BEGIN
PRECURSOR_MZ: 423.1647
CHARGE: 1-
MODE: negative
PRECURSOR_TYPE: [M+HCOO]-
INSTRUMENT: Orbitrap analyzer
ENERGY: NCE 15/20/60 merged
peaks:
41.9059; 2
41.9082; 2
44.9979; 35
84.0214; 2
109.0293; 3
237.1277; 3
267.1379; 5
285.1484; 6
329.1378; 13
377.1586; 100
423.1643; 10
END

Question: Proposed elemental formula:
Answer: C20H26O7
Question: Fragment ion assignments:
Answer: 377.1586 C20H25O7-; 329.1378 C19H21O5-; 44.9979 CHO2-
Question: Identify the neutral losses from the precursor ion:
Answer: CH2O2 (formic acid from the adduct) to 377.1586
Question: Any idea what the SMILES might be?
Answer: CC1CC2OCC3(O)CCC(O)C(C14CC(c1ccoc1)OC4=O)C23CO
Question: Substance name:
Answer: challenge-201
